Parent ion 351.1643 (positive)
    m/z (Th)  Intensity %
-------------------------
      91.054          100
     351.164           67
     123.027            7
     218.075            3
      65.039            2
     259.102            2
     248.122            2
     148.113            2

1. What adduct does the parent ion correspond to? [M+H]+
2. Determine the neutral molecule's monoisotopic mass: 350.1565
3. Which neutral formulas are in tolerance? C20H22N4S (+1.4 ppm), C11H26Cl2F2N6 (+1.8 ppm), C18H24FN2O2P (+3.1 ppm), C13H26ClF3N2O3 (-3.9 ppm), C16H22N4O5 (-5.7 ppm); 57 CHNOPSFCl formulas within 10 ppm
4. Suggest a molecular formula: C20H22N4S
5. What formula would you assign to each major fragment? 91.054 C7H7+
6. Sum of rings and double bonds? 12
7. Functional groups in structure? tertiary amine; benzene ring
8. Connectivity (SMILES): c1ccc(CN2CCCN(c3nc(-c4ccccc4)ns3)CC2)cc1
9. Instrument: Bruker timsTOF Pro 2
10. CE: 20/40/60 eV combined
11. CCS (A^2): 178.2
